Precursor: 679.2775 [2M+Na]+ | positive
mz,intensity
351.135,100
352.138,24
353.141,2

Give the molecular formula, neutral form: C16H17FN6O. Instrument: Bruker timsTOF Pro 2. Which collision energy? 20 eV. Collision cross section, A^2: 264.8.
